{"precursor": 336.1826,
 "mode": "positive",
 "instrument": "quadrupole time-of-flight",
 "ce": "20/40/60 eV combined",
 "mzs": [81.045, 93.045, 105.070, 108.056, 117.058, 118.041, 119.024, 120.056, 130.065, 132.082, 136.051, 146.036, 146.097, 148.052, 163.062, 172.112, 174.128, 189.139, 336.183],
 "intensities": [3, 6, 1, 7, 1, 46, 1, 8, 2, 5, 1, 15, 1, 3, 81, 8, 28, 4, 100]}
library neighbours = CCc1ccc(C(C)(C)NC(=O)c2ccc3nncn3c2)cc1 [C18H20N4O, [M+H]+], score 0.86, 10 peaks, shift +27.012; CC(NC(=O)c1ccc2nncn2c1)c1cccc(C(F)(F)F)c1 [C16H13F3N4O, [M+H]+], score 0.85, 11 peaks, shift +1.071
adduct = [M+H]+
candidate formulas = C13H26ClF4N3 (+0.6 ppm), C11H23ClFN9 (+1.3 ppm), C19H21N5O (+2.1 ppm), C13H23F2N5O3 (-4.7 ppm); 26 CHNOPSFCl formulas within 10 ppm
formula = C19H21N5O
fragments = 174.128 C12H16N+, 163.062 C7H7N4O+, 146.036 C7H4N3O+, 120.056 C6H6N3+, 118.041 C6H4N3+
smiles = CC(NC(=O)c1ccc2nncn2c1)c1cccc(N2CCCC2)c1
